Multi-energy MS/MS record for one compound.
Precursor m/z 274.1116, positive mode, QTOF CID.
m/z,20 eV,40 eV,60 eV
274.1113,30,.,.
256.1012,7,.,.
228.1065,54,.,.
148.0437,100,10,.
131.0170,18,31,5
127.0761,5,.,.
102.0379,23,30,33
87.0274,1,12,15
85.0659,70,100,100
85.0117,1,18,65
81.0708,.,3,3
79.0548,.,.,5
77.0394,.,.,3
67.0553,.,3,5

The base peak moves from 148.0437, C5H10NO2S+, at the lowest energy to 85.0659, C5H9O+, at the highest.
Question: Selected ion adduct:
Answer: [M+H]+
Question: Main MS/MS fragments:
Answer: 228.1065 C11H18NO2S+; 148.0437 C5H10NO2S+; 131.0170 C5H7O2S+; 102.0379 C4H8NS+; 87.0274 C4H7S+; 85.0659 C5H9O+; 85.0117 C4H5S+
Question: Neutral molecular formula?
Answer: C12H19NO4S
Question: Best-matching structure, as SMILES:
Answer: O=C(CC1CCCCO1)NC1(C(=O)O)CCSC1
